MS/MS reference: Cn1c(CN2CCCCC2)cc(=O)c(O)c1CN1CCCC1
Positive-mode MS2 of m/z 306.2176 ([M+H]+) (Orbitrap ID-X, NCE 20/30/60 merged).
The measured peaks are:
306.2178, 4; 235.1439, 100; 152.0705, 10; 150.0548, 7; 138.0549, 4; 122.0599, 2; 110.0598, 3; 98.0962, 68; 96.0805, 12; 84.0805, 2; 72.0805, 4
